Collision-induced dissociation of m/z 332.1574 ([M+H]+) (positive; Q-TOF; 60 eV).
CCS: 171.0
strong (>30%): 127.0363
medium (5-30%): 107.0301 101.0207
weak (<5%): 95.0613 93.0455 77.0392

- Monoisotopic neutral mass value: 331.1496
- Which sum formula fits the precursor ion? C18H20F2N3O+
- Assign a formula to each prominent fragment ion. 127.0363 C7H5F2+
- Identify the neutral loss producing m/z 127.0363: C11H15N3O
- Which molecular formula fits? C18H19F2N3O
- Which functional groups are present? amide, benzene ring, aryl fluoride
- Structure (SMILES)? Cc1cnc(C(=O)N(Cc2c(F)cccc2F)C2CCCC2)cn1
- Name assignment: N-cyclopentyl-N-[(2,6-difluorophenyl)methyl]-5-methylpyrazine-2-carboxamide
